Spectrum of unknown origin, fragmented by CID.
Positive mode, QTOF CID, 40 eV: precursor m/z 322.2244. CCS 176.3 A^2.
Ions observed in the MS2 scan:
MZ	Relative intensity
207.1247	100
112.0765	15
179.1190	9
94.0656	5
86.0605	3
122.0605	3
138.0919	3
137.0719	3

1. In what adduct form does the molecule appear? [M+H]+
2. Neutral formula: C16H27N5O2
3. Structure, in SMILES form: C1c2nn[nH]c2CCC1C(=O)N(C)CCN1CCOC(C)(C)C1
4. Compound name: N-[2-(2,2-dimethylmorpholin-4-yl)ethyl]-N-methyl-4,5,6,7-tetrahydro-1H-1,2,3-benzotriazole-5-carboxamide
